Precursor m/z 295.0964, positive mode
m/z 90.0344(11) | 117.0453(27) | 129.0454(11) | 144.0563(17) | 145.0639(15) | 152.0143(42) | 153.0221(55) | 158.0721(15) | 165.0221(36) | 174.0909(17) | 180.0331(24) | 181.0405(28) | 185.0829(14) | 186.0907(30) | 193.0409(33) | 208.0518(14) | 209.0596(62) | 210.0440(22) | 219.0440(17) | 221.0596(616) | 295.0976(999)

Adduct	[M+H]+
Candidate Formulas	C16H16F2OS (+0.4 ppm), C10H18N2O6S (+1.9 ppm), C13H15ClN4O2 (+2.6 ppm), C11H19O7P (+7.8 ppm); 47 CHNOPSFCl formulas within 10 ppm
Formula	C13H15ClN4O2
Precursor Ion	C13H16ClN4O2+
Smiles	c1(NC(=O)COCC)ccc(-c2n[nH]c(C)n2)c(Cl)c1
Instrument	Bruker timsTOF Pro 2
Collision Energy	stepped 20/40/60 eV
Ccs	173.2
